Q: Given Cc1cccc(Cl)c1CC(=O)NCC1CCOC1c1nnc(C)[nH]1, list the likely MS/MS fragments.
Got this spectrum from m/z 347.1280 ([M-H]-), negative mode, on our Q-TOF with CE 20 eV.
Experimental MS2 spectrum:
139.0324 2
181.1090 100
207.0879 9
301.1173 17
347.1278 100
Ion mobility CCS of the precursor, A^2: 193.5
